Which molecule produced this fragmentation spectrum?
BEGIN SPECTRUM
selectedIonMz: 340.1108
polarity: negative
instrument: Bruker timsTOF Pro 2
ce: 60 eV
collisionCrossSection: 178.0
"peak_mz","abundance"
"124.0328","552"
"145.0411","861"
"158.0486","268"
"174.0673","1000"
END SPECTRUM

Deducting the [M-H]- adduct from the precursor gives 340.1108 + 1.0073 = 341.1181 Da.
Taking C18H16FN3O3 from the 65 candidates at 10 ppm (+1.5 ppm error, RDBE 12).
Main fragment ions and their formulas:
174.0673 C9H8N3O-, loss of C9H7FO2
158.0486 C9H6N2O-, loss of C9H9FNO2
145.0411 C8H5N2O-, loss of C10H10FNO2
Solution: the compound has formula C18H16FN3O3 and SMILES COc1ccc(F)cc1CC(=O)NCc1nc2ccccc2c(=O)[nH]1.
